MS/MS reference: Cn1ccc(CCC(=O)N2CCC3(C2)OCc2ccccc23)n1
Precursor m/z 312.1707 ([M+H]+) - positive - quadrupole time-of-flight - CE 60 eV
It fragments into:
DOMINANT (above 30% of base peak):
95.0613 [C5H7N2+]; 109.0770 [C6H9N2+]
INTERMEDIATE (5-30%):
129.0704 [C10H9+]
MINOR (below 5%):
83.0611 [C4H7N2+]; 128.0629 [C10H8+]; 137.0719 [C7H9N2O+]; 143.0737 [C10H9N+]; 158.0982 [C11H12N+]
